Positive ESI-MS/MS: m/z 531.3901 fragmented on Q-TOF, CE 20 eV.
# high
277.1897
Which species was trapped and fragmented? [2M+Na]+. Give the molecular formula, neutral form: C14H26N2O2. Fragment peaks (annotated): 277.1897 C14H26N2NaO2+.
